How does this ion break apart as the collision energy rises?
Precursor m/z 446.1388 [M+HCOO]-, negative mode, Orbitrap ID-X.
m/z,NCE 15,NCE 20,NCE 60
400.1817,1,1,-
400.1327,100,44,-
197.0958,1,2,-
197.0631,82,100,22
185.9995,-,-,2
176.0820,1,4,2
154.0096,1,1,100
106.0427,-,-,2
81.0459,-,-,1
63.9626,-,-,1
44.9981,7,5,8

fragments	400.1327 C20H22N3O4S-
formula	C20H23N3O4S
smiles	CC(C)S(=O)(=O)c1ccc(CC(=O)NCc2ccc(-c3ccnn3C)o2)cc1
